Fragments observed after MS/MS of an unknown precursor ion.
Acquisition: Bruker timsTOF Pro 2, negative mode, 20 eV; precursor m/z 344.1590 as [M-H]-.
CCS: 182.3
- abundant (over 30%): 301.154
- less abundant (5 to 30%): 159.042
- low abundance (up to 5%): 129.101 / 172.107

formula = C16H22F3N3O2
smiles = CC(C)CC(NC(N)=O)C(=O)NCCc1ccc(C(F)(F)F)cc1
name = 2-(carbamoylamino)-4-methyl-N-{2-[4-(trifluoromethyl)phenyl]ethyl}pentanamide
